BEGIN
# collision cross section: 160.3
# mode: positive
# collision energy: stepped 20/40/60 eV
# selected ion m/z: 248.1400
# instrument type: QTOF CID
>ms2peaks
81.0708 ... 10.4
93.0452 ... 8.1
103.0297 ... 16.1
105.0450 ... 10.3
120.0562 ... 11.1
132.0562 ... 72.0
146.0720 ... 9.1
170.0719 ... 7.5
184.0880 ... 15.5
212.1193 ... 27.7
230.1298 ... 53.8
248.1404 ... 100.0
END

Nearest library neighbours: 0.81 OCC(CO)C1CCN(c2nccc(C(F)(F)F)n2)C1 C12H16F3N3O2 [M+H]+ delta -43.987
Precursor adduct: [M+H]+
Formulas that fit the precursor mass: C10H18FN3O3 (-2.0 ppm), C13H17N3O2 (+2.6 ppm), C12H22ClNO2 (-4.8 ppm), C8H17F4N3O (+7.9 ppm); 6 CHNOPSFCl formulas within 10 ppm
Based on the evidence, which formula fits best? C13H17N3O2
Predicted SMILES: N#Cc1ccc(NCC(CO)C2CCOC2)cn1
